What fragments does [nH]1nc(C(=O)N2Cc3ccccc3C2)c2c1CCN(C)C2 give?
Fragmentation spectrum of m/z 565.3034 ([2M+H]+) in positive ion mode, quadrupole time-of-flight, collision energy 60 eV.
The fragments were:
BIG PEAKS (>30%) at m/z 118.066 [C8H8N+], 164.083 [C8H10N3O+], 240.114 [C14H14N3O+], 283.156 [C16H19N4O+].
MID-SIZE PEAKS (5-30%) at m/z 120.080 [C8H10N+], 121.040 [C6H5N2O+], 166.100 [C8H12N3O+], 281.142 [C16H17N4O+].
SMALL PEAKS (<5%) at m/z 123.057 [C6H7N2O+], 165.079 [C7H9N4O+].
CCS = 243.0
